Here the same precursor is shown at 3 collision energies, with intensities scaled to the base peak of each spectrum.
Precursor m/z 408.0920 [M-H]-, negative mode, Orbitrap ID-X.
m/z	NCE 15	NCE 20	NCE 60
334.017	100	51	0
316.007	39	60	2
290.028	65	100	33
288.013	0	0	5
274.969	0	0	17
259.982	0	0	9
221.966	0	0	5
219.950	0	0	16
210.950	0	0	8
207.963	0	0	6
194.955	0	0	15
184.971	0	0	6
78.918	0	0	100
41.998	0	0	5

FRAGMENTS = 334.017 C14H13BrN3O2-
FORMULA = C18H24BrN3O3
SMILES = c1(Br)ccc(NC(=O)C2C3CCC(C3)N2C(=O)OC(C)(C)C)c(N)c1
